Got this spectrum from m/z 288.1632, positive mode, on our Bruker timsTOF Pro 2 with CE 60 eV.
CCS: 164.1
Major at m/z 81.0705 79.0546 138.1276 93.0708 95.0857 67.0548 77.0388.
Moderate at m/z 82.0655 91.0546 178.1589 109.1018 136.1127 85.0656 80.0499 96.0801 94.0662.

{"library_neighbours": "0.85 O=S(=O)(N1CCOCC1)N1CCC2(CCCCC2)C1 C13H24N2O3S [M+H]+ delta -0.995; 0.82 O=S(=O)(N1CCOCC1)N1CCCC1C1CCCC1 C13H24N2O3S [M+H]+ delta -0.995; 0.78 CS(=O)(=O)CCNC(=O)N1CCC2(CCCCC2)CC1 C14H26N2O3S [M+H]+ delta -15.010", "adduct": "[M+H]+", "formula": "C14H25NO3S", "smiles": "CC1CCC2(CCN(S(=O)(=O)C3CCOC3C)C2)C1"}
